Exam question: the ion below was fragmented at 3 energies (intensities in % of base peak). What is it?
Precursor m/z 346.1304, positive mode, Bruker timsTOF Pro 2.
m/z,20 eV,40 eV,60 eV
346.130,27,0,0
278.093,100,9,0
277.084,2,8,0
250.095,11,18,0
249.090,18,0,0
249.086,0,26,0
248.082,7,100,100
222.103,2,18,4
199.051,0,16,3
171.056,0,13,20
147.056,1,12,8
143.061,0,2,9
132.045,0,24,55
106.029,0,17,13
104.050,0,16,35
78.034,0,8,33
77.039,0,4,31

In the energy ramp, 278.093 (C16H12N3O2+) starts as the base peak and 248.082 (C15H10N3O+) ends as it.
Adduct: [M+H]+
Fragments: 278.093 C16H12N3O2+, 248.082 C15H10N3O+, 222.103 C14H12N3+, 199.051 C11H7N2O2+, 171.056 C10H7N2O+, 147.056 C8H7N2O+, 132.045 C8H6NO+, 104.050 C7H6N+
Formula: C19H15N5O2
Smiles: c1ccn(Cc2cccc(NC(=O)c3cc(-c4cccnc4)on3)c2)n1
